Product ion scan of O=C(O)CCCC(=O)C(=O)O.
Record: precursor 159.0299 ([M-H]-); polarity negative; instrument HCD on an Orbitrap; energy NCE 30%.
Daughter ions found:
strong (>30%): 59.0134
medium (5-30%): 43.0185 44.9977 87.0446
weak (<5%): 41.0029 97.0291 115.0396
